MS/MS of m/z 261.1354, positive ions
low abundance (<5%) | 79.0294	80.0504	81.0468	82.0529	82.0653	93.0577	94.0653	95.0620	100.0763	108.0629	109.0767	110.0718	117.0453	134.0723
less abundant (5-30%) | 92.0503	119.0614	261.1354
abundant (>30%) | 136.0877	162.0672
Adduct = [M+H]+
Formula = C13H16N4O2
Fragments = 162.0672 C8H8N3O+; 136.0877 C7H10N3+; 119.0614 C7H7N2+
Groups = alcohol; urea; alkyne
Smiles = C#CCC(CO)NC(=O)Nc1ccc(C2CC2)nn1
Name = 1-(6-cyclopropylpyridazin-3-yl)-3-(1-hydroxypent-4-yn-2-yl)urea
Instrument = Bruker timsTOF Pro 2
Collision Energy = 20/40/60 eV combined
Ccs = 162.9
